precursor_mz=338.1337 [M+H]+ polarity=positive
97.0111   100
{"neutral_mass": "337.1260", "formula": "C16H20FN3O2S", "fragments": "97.0111 C5H5S+", "groups": "amide, tertiary amine, pyrrolidine, thiophene", "smiles": "Cc1noc(C)c1C(=O)NCC1CC(F)CN1Cc1cccs1", "instrument": "Bruker timsTOF Pro 2", "collision_energy": "40 eV", "ccs": "176.0"}
